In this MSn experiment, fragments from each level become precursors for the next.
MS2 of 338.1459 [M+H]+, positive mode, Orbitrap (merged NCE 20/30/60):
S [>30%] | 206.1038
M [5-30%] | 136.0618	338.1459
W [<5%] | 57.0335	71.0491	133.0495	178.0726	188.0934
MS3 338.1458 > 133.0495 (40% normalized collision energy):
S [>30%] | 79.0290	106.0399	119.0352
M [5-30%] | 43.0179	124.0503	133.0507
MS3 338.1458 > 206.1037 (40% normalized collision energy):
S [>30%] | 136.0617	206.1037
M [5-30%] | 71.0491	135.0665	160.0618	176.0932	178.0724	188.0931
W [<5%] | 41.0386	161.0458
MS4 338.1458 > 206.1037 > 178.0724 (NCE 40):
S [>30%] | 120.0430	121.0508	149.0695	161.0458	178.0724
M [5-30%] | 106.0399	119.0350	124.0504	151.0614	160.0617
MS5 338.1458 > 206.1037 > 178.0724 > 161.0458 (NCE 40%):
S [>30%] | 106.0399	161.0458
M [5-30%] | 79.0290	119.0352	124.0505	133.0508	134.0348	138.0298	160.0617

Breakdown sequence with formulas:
C14H20N5O5+ -(C9H11N5O)-> C5H9O4+
C14H20N5O5+ -(C5H8O4)-> C9H12N5O+ -(C2H4)-> C7H8N5O+ -(H3N)-> C7H5N4O+
FORMULA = C14H19N5O5
NAME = Tecadenoson
SMILES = OCC1OC(n2cnc3c(NC4CCOC4)ncnc32)C(O)C1O
